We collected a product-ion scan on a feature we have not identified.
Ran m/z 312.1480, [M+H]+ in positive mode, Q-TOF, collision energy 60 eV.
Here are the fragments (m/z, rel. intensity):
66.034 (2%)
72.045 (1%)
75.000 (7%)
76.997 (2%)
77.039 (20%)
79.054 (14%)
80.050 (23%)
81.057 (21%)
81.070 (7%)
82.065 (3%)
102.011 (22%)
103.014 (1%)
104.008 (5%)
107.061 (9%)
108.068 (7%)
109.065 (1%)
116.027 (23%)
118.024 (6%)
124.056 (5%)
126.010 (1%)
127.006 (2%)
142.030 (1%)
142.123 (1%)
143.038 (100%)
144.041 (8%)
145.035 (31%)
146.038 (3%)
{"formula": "C15H22ClN3O2", "groups": "amide, morpholine, pyrazole, aryl chloride", "smiles": "Cc1nn(CC(=O)N2CCOC3CCCCC32)c(C)c1Cl"}
